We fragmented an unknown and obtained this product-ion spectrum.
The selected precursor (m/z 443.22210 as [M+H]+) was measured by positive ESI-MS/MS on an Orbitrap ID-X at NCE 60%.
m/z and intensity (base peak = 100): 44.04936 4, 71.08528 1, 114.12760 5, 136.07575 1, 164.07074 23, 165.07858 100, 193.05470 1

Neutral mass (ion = [M+H]+): 443.22210 - 1.0073 = 442.2148 Da.
Exam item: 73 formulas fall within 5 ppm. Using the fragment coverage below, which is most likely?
C22H30N6O2S -0.6 ppm, 100%
C23H36Cl2N2O2 -1.3 ppm, 100%
C17H31ClN10S +1.3 ppm, 100%
Fragments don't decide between C22H30N6O2S and C23H36Cl2N2O2 here. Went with C22H30N6O2S (-0.6 ppm, RDBE 11).
Going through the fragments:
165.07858 C9H11NO2+, loss of C13H20N5S
164.07074 C9H10NO2+, loss of C13H21N5S
114.12760 C7H16N+, loss of C15H15N5O2S
44.04936 C2H6N+, loss of C20H25N5O2S
Observed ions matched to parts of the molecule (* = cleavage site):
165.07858 *c1cc2c(cc1N(C)C)OCO2
164.07074 *c1cc2c(cc1N(C)C)OCO2
114.12760 *CCNCC(C)(C)C
Result: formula C22H30N6O2S, SMILES CN(C)c1cc2c(cc1Sc1nc3c(N)nccc3n1CCNCC(C)(C)C)OCO2
